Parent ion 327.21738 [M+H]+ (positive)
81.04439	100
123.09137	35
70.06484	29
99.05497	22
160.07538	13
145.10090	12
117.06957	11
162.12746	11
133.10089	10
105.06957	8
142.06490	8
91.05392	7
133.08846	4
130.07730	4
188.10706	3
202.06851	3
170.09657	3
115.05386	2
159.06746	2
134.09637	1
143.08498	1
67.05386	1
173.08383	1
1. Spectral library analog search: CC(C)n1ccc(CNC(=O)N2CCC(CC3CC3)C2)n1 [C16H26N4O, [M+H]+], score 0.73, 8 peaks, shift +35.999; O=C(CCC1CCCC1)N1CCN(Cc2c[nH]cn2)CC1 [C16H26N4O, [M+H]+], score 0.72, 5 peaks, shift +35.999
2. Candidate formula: C19H26N4O
3. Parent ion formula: C19H27N4O+
4. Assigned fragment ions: 123.09137 C7H11N2+; 99.05497 C4H7N2O+; 81.04439 C4H5N2+
5. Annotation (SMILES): CCc1ccc2c(c1)CCN(C(=O)NCc1ccn(C(C)C)n1)C2
6. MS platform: Orbitrap ID-X
7. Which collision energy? NCE 60%
